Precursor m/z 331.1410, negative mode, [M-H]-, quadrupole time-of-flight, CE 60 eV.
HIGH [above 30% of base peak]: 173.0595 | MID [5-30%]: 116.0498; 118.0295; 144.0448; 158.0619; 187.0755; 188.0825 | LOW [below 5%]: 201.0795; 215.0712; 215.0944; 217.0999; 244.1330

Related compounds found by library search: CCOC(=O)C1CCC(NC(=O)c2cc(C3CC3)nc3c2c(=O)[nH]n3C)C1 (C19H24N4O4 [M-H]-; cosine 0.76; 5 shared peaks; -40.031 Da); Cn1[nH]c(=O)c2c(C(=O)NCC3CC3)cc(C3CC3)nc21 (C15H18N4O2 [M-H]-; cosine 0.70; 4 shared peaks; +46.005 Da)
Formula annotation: C16H20N4O4
From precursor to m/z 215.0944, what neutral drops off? C5H8O3
Annotated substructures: carboxylic acid, amide, pyridine, pyrazole
Proposed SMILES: CCC(C(=O)O)N(C)C(=O)c1cc(C2CC2)nc2c1c(=O)[nH]n2C
